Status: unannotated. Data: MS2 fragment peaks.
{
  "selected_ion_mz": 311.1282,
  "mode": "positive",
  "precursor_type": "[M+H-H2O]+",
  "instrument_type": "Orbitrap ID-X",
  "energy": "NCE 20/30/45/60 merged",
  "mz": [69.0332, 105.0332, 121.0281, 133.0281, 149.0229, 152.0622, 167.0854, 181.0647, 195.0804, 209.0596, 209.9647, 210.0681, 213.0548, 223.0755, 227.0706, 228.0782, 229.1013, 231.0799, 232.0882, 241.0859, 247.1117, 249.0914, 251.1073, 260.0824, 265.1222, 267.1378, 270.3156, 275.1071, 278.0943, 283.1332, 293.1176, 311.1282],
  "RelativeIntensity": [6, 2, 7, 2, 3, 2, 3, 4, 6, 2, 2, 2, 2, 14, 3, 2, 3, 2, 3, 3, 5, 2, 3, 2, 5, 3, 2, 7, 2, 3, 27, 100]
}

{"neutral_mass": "328.1311", "precursor_ion": "C19H19O4+", "fragments": "293.1176 C19H17O3+, 275.1071 C19H15O2+, 223.0755 C15H11O2+, 121.0281 C7H5O2+, 69.0332 C4H5O+", "neutral_losses": "H2O (water) to 293.1176; H4O2 (two waters) to 275.1071; C4H8O2 (C4H8O2) to 223.0755", "formula": "C19H20O5", "rdbe": "10", "class": "Tetralins", "groups": "ketone; phenol; alcohol; benzene ring", "smiles": "CC1CC(=O)C2=C(CCC3(O)C2C(=O)c2cccc(O)c2C3O)C1", "name": "Panglimycin C"}
